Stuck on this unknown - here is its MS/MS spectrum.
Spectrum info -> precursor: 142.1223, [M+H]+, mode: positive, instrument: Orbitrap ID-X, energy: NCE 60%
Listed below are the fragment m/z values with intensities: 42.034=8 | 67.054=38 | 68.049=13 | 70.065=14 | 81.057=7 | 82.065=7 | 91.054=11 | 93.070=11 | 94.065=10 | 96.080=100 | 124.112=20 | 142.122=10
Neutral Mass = 141.1154
Precursor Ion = C8H16NO+
Fragments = 124.112 C8H14N+, 96.080 C6H10N+, 67.054 C5H7+
Diagnostic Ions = 70.065 = pyrrolinium (proline/pyrrolidine immonium)
Formula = C8H15NO
Groups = alcohol, tertiary amine, piperidine, pyrrolidine
Smiles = CN1C2CCC1CC(O)C2
Name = Tropine
Main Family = Solanaceae
